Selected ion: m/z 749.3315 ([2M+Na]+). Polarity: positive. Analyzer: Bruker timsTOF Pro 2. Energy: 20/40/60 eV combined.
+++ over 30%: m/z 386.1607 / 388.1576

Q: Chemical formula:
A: C19H26ClN3O2
Q: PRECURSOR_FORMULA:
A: C38H52Cl2N6NaO4+
